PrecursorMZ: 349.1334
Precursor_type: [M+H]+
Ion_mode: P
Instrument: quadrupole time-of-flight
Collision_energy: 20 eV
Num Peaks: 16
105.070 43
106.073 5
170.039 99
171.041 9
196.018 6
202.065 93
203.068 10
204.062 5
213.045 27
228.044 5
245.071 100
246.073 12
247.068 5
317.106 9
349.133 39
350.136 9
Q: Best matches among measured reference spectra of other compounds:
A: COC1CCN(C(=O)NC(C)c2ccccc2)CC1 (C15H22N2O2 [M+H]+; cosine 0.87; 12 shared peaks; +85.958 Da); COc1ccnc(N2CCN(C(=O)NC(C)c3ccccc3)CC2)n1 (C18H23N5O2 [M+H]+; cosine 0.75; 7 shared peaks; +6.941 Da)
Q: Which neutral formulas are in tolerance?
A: C16H18ClFN6 (-1.2 ppm), C16H20N4O3S (+1.5 ppm), C11H15F3N8O2 (-2.5 ppm), C15H25ClN2O3S (-3.8 ppm), C8H19ClF2N8O3 (+7.0 ppm); 86 CHNOPSFCl formulas within 10 ppm
Q: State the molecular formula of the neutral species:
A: C16H20N4O3S
Q: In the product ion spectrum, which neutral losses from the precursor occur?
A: CH4O (methanol) to 317.106
Q: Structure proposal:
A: COC(=O)CCCc1nnc(NC(=O)NC(C)c2ccccc2)s1
